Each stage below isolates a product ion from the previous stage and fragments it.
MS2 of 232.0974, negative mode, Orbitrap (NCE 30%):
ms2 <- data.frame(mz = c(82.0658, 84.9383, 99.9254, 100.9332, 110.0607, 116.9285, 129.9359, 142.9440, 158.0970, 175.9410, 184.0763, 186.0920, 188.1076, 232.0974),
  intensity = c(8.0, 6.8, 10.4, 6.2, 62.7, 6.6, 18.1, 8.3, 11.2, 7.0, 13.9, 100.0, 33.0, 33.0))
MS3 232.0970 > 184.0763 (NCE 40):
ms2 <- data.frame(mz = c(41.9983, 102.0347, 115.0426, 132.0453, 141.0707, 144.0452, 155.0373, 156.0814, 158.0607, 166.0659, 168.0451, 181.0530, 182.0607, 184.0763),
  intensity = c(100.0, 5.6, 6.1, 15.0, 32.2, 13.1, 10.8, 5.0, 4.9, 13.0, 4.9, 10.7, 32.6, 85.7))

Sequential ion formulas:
C13H14NO3- -(CH4O2)-> C12H10NO-
ADDUCT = [M-H]-
FORMULA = C13H15NO3
SMILES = O=C(O)C1CCCCN1C(=O)c1ccccc1
